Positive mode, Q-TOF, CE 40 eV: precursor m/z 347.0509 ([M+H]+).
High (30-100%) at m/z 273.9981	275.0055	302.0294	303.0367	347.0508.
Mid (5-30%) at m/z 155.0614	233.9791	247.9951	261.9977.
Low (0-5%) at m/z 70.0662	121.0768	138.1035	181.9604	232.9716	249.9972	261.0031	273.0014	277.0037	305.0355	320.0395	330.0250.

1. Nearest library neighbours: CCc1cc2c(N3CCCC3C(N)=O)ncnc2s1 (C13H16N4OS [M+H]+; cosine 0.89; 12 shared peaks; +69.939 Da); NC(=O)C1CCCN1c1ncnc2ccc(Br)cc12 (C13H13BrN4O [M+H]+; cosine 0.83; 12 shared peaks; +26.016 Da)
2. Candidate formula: C15H15BrN4O
3. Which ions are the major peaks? 303.0367 C14H14BrN3+, 302.0294 C14H13BrN3+, 273.9981 C12H9BrN3+, 261.9977 C11H9BrN3+, 233.9791 C10H7BrN2+
4. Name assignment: (2S)-1-[2-(4-bromophenyl)pyrimidin-4-yl]pyrrolidine-2-carboxamide
5. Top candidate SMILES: NC(=O)C1CCCN1c1ccnc(-c2ccc(Br)cc2)n1
